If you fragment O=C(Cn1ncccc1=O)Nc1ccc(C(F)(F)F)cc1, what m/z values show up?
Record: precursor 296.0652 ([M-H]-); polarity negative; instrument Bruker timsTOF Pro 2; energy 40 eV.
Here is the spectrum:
81.022 / 100 | 82.030 / 24 | 109.041 / 18 C5H5N2O-
Collision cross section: 163.6
